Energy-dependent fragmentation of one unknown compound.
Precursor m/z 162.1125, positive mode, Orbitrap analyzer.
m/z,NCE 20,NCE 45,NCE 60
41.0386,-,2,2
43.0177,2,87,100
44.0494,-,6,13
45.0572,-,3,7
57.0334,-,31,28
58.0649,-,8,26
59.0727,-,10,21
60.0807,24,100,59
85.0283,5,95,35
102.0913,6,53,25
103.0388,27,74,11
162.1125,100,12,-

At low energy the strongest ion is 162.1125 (C7H16NO3+), but at high energy 43.0177 (C2H3O+) outgrows it.
- Identify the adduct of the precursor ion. [M]+
- Main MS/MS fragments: 103.0388 C4H7O3+; 102.0913 C5H12NO+; 85.0283 C4H5O2+; 60.0807 C3H10N+; 59.0727 C3H9N+; 58.0649 C3H8N+; 57.0334 C3H5O+; 44.0494 C2H6N+
- Molecular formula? C7H16NO3+
- State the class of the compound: Quaternary ammonium salts
- npclassifier: Fatty acids > Fatty esters > Fatty acyl carnitines
- What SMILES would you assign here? C[N+](C)(C)CC(O)CC(=O)O
- What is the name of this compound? L-carnitine
- What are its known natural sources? Homo sapiens, Caenorhabditis elegans
